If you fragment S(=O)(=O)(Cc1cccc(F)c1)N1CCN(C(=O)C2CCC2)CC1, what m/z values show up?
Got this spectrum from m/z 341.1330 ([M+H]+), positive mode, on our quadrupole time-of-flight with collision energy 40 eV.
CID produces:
83.0294 48
85.0760 81 C4H9N2+
109.0450 999 C7H6F+
195.1296 78
Collision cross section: 176.2
